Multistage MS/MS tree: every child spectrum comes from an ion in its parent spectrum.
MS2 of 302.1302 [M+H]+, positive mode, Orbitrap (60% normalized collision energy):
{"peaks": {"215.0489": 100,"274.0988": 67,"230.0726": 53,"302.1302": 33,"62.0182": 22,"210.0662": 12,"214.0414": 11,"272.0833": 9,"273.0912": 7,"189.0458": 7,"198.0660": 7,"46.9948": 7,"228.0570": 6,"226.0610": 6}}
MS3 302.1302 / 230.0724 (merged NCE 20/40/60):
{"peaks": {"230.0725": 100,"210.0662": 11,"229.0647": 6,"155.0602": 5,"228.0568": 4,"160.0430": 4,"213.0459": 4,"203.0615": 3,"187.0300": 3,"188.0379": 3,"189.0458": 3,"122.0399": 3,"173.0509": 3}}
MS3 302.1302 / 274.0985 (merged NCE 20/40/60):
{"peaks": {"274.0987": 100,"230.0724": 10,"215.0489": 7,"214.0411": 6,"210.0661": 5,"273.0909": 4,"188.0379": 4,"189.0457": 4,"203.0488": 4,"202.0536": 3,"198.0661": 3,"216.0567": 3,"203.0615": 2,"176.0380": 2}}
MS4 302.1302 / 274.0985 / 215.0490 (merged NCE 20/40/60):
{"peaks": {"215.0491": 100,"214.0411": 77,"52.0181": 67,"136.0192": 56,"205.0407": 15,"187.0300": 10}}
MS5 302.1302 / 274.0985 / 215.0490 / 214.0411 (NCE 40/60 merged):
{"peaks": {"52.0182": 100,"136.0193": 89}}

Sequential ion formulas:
C16H17FN3O2+, minus C4H8O gives C12H9FN3O+
C16H17FN3O2+, minus C2H4 gives C14H13FN3O2+, minus C3H7O gives C11H6FN3O+, minus H gives C11H5FN3O+
- Molecular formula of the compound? C16H16FN3O2
- 2D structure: CCn1cc(C#N)c(=O)c2cc(F)c(N3CCOCC3)cc21
